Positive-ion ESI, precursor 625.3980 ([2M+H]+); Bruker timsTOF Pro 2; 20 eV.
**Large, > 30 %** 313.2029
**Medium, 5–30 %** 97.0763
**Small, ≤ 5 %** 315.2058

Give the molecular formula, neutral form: C18H24N4O
Identify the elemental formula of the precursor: C36H49N8O2+
Label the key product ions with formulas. 313.2029 C18H25N4O+; 97.0763 C5H9N2+
Anyone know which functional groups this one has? urea; benzene ring; pyrazole
Tentative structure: Cc1ccc2c(c1)C(NC(=O)NCc1cnn(C)c1C)C(C)C2
